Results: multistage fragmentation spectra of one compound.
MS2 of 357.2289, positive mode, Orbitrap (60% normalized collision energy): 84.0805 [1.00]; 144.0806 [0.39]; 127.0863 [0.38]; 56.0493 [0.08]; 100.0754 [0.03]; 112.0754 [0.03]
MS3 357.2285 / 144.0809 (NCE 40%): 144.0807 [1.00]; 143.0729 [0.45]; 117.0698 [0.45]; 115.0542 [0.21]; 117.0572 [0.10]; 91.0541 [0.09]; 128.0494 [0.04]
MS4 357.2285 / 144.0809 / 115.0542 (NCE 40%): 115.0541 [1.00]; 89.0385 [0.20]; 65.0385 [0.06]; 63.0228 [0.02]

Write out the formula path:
C20H29N4O2+, minus C10H19N3O2 gives C10H10N+, minus CH3N gives C9H7+
Q: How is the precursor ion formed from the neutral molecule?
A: [M+H]+
Q: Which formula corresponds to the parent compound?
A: C20H28N4O2
Q: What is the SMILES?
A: c1ccc2c(CCNC(=O)N3CCCC3CN3CCOCC3)c[nH]c2c1
